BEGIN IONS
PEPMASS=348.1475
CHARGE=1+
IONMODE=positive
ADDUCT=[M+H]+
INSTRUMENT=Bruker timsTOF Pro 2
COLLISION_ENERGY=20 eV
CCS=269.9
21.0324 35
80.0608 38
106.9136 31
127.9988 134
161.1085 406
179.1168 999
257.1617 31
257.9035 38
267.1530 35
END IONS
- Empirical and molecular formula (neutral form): C18H22ClN3O2
- SMILES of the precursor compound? Cc1ccc(C(=O)NC(c2cnn(C)c2)C2(CO)CCC2)c(Cl)c1
